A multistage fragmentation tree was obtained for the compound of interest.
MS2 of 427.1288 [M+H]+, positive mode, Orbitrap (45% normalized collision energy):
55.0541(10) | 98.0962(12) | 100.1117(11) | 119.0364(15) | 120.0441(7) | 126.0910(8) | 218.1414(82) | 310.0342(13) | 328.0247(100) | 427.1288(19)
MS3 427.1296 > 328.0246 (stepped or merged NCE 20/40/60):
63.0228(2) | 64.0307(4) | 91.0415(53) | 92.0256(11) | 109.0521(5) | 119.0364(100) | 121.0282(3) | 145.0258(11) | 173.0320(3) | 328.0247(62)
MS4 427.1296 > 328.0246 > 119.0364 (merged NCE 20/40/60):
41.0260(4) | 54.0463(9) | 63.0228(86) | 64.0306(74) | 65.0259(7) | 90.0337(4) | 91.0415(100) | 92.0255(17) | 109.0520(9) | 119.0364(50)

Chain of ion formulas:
C20H22F3N2O3S+ -(C6H13N)-> C14H9F3NO3S+ -(C7H4F3O2S)-> C7H5NO+
formula	C20H21F3N2O3S
smiles	O=C(c1ccc(NS(=O)(=O)c2cccc(C(F)(F)F)c2)cc1)N1CCCCCC1
